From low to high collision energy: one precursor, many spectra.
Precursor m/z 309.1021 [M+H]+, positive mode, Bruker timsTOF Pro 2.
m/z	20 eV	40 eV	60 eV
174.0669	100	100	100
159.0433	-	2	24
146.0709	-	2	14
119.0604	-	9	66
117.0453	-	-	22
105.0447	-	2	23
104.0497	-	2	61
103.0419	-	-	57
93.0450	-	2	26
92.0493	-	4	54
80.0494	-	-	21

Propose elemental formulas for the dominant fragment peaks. 174.0669 C9H8N3O+; 146.0709 C8H8N3+; 117.0453 C7H5N2+; 93.0450 C5H5N2+; 80.0494 C5H6N+
Formula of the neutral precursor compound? C13H16N4O3S
Give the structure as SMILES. c1ccn(-c2c(C(=O)NC3CCS(=O)(=O)C3)cnn2C)c1
